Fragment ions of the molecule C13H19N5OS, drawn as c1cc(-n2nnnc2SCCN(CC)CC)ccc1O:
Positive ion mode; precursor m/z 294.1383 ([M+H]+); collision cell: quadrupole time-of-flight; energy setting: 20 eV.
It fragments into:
>30% at m/z 86.0965 [C5H12N+] 132.0847 [C6H14NS+].
5-30% at m/z 72.0808 [C4H10N+] 100.1124 [C6H14N+] 294.1385 [C13H20N5OS+].
<5% at m/z 104.0530 [C4H10NS+] 133.0395 134.0824.
Collision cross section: 168.5
